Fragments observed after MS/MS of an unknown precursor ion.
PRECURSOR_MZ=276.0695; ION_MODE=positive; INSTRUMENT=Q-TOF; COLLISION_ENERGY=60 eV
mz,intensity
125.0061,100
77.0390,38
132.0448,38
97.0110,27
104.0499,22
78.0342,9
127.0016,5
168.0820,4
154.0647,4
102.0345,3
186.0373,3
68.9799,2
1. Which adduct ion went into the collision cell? [M+H]+
2. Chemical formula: C14H13NO3S
3. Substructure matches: carboxylic acid, amide, benzene ring, thiophene
4. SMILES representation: Cc1ccc(C(=O)Nc2cccc(CC(=O)O)c2)s1
